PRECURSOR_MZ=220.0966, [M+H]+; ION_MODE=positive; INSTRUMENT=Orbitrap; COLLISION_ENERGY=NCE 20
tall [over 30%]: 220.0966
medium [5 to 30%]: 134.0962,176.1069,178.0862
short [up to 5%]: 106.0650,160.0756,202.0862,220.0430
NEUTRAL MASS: 219.0895
FORMULA: C12H13NO3
GROUPS: carboxylic acid; amide; benzene ring
SMILES: O=C(O)c1ccc2c(c1)CCCN2C(C)=O
